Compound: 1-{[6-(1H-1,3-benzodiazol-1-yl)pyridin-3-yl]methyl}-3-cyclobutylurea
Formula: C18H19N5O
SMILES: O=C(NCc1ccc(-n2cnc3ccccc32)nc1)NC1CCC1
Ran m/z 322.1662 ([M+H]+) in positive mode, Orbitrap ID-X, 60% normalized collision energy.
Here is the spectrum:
93.070: 3
105.044: 3
121.028: 11
121.065: 16
131.049: 4
133.039: 2
149.059: 12 <C7H7N3O+>
151.050: 3
181.076: 3
195.079: 2
196.087: 2
208.087: 17
209.095: 100
225.113: 5
251.092: 96
